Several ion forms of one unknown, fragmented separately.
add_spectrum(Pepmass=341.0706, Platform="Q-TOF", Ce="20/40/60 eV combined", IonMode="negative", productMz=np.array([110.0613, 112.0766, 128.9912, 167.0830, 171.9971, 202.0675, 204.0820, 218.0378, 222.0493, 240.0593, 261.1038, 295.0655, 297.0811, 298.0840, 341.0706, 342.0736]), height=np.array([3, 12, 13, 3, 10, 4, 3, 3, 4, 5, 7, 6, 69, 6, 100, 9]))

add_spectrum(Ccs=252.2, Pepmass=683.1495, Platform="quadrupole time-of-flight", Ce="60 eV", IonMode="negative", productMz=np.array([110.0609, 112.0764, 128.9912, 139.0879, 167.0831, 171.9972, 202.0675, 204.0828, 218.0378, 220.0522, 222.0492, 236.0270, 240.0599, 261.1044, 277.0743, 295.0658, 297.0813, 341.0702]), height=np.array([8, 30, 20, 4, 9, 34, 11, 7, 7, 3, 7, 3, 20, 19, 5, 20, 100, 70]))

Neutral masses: 342.0779 from 341.0706 as [M-H]-, 342.0784 from 683.1495 as [2M-H]-.
Formula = C15H16ClFN2O4
Fragments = from the [M-H]- precursor, 297.0811 C14H15ClFN2O2-; 261.1038 C14H14FN2O2-; 171.9971 C7H4ClFNO-; 128.9912 C6H3ClF-; 112.0766 C6H10NO-
Smiles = CNC(=O)C1CCC(C(=O)O)N(C(=O)c2ccc(F)c(Cl)c2)C1
